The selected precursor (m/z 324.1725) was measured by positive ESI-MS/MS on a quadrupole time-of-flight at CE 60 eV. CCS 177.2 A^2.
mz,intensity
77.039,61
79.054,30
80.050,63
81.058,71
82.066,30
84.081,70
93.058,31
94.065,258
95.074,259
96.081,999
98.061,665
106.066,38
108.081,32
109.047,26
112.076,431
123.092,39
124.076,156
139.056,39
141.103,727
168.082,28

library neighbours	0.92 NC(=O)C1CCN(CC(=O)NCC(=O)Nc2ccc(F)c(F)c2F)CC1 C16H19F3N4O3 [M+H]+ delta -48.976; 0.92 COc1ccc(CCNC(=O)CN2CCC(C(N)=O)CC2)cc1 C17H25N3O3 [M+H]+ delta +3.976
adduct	[M+H]+
formula	C16H22FN3O3
smiles	C1CC(C(N)=O)CCN1CC(=O)NCCOc1cccc(F)c1
